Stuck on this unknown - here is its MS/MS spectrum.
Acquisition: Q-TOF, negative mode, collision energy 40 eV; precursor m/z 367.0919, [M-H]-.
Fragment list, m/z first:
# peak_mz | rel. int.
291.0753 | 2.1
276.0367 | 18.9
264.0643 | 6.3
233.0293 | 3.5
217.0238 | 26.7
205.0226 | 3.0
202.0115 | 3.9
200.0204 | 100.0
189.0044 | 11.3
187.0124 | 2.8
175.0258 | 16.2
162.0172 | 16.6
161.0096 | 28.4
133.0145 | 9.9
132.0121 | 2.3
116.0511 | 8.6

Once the [M-H]- adduct is accounted for, M = 367.0919 + 1.0073 = 368.0992 Da.
137 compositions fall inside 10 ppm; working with C17H15F3N2O4 (+2.1 ppm; RDBE 10).
Fragment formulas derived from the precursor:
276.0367 C10H7F3N2O4-, loss of C7H7
217.0238 C8H4F3N2O2-, loss of C9H10O2
205.0226 C7H4F3N2O2-, loss of C10H10O2
200.0204 C8H3F3N2O-, loss of C9H11O3
189.0044 C7H2F3NO2-, loss of C10H12NO2
162.0172 C6H3F3NO-, loss of C11H11NO3
161.0096 C6H2F3NO-, loss of C11H12NO3
133.0145 C5H2F3N-, loss of C12H12NO4
116.0511 C8H6N-, loss of C9H8F3NO4
The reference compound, COC(=O)C(Cc1ccccc1)NC(=O)c1ccc(C(F)(F)F)[nH]c1=O, has the formula C17H15F3N2O4.
